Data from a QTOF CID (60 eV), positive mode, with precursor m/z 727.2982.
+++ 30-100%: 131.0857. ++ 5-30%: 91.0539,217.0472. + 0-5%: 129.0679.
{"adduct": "[2M+H]+", "formula": "C20H20F3NO2", "smiles": "c1ccccc1C(NC(=O)c1ccc(COCC(F)(F)F)cc1)C1CC1"}
